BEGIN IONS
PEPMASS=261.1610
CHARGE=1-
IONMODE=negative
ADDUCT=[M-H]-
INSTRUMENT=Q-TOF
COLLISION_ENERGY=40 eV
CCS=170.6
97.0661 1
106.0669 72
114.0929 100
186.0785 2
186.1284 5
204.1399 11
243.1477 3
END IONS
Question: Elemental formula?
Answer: C15H22N2O2
Question: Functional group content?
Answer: amide, benzene ring
Question: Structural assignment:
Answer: CNC(=O)c1cccc(NC(=O)CCC(C)C)c1C
